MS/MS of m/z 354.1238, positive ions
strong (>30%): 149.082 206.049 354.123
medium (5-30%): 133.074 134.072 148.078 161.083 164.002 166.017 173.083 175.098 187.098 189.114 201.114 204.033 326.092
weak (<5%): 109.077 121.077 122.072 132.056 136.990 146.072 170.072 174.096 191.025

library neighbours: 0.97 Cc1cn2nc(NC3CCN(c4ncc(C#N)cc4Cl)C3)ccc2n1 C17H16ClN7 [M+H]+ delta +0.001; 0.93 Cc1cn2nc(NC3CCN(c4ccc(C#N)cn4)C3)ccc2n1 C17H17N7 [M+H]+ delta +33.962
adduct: [M+Na]+
neutral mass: 331.1332
candidate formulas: C15H23FNO4P (-0.9 ppm), C17H18FN3O3 (+4.1 ppm), C17H18F5N (-4.1 ppm), C20H17N3O2 (+7.6 ppm); 53 CHNOPSFCl formulas within 10 ppm
formula: C17H18FN3O3
smiles: O=C(NCC1CCOC1c1nc(C2CC2)no1)c1ccccc1F
instrument: Bruker timsTOF Pro 2
collision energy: 40 eV
ccs: 191.2
